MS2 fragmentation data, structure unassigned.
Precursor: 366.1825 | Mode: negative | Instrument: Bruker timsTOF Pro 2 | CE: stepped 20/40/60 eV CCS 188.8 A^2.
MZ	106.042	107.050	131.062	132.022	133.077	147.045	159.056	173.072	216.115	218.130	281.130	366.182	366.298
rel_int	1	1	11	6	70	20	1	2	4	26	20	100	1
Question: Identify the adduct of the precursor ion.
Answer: [M-H]-
Question: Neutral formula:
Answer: C21H25N3O3
Question: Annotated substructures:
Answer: amide; methoxy; primary amine; benzene ring
Question: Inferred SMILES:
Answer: COc1cccc(CC(=O)N2CCc3ccc(NC(=O)CC(C)N)cc32)c1
